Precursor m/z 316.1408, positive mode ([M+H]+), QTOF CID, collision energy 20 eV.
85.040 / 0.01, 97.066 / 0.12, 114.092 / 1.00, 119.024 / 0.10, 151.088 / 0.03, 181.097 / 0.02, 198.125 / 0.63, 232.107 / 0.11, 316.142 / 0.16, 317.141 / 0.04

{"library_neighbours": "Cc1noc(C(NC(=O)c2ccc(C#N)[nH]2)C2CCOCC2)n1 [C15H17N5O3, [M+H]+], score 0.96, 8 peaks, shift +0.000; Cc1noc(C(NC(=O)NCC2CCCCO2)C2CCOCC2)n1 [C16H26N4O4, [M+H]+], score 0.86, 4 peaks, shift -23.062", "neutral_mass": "315.1331", "formula": "C15H17N5O3", "fragments": "198.125 C9H16N3O2+, 114.092 C6H12NO+, 97.066 C6H9O+", "smiles": "n1c(C)noc1C(NC(=O)c1cc(C#N)c[nH]1)C1CCOCC1"}
